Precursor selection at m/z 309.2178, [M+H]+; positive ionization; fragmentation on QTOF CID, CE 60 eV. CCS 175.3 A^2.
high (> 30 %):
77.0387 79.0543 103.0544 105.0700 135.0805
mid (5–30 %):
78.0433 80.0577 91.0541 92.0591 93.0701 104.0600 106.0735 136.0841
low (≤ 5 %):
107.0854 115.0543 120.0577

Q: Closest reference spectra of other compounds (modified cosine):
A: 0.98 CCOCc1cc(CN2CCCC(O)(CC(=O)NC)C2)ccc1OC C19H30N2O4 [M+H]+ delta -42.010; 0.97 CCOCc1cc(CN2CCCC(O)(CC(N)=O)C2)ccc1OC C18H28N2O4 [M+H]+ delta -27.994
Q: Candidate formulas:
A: C17H28N2O3 (+1.7 ppm), C12H29ClN6O (+4.5 ppm), C10H25FN8O2 (+6.7 ppm), C17H28F4 (-7.1 ppm); 14 CHNOPSFCl formulas within 10 ppm
Q: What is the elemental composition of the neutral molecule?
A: C17H28N2O3
Q: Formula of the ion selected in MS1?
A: C17H29N2O3+
Q: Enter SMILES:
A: CCOCc1cc(CN(C)CC2CC(O)CN2)ccc1OC
